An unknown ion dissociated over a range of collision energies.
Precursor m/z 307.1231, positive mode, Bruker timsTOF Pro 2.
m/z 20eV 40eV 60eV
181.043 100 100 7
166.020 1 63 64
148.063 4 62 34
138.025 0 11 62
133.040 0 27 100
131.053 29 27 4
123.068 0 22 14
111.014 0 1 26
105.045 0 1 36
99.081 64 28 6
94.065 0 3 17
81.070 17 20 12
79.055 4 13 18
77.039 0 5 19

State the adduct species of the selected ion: [M+H]+. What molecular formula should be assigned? C14H18N4O2S. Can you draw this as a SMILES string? COc1ccc(-n2nnnc2SCC2CCOCC2)cc1. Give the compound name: 1-(4-methoxyphenyl)-5-{[(oxan-4-yl)methyl]sulfanyl}-1H-1,2,3,4-tetrazole.
